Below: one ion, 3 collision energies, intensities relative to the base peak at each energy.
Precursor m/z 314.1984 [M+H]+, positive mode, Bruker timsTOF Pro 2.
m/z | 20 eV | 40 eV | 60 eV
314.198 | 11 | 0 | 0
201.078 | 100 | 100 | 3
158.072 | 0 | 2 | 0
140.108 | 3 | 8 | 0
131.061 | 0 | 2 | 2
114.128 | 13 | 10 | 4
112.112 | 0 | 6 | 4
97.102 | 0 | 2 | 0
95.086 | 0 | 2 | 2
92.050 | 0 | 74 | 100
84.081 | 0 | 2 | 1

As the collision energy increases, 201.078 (C10H9N4O+) gives way to 92.050 (C6H6N+) as the dominant ion.
1. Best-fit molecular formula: C17H23N5O
2. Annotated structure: c1cccnc1Cn1nccc1NC(=O)N1CCCCCCC1
